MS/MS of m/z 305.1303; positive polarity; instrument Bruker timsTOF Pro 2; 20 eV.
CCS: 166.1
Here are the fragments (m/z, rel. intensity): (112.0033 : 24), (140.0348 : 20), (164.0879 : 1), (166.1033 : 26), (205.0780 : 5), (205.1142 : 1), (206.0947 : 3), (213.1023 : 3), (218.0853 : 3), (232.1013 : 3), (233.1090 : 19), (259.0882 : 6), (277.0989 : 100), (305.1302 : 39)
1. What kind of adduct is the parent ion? [M+H]+
2. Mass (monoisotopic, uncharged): 304.1223
3. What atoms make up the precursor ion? C16H18FN2O3+
4. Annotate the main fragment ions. 277.0989 C14H14FN2O3+; 233.1090 C13H14FN2O+; 166.1033 C10H13FN+; 140.0348 C6H6NO3+; 112.0033 C4H2NO3+
5. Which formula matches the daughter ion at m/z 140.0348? C6H6NO3+
6. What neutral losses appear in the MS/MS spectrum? C2H4 (ethylene) to 277.0989
7. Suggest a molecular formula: C16H17FN2O3
8. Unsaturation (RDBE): 9
9. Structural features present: amide, benzene ring, aryl fluoride
10. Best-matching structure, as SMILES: CCOc1nc(C(=O)N2CCCc3ccc(F)c(C)c32)co1
